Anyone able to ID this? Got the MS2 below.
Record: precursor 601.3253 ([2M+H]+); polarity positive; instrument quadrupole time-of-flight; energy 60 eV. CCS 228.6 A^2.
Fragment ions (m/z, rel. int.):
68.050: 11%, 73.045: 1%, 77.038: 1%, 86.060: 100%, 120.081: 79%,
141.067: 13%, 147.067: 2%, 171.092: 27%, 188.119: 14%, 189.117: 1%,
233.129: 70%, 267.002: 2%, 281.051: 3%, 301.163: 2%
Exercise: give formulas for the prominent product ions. 233.129 C13H17N2O2+, 120.081 C8H10N+, 86.060 C4H8NO+. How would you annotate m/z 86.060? C4H8NO+. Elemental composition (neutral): C16H20N4O2. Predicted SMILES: O=C(NCc1ccc(Cn2cccn2)cc1)C1CC(O)CN1. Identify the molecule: 4-hydroxy-N-({4-[(1H-pyrazol-1-yl)methyl]phenyl}methyl)pyrrolidine-2-carboxamide.
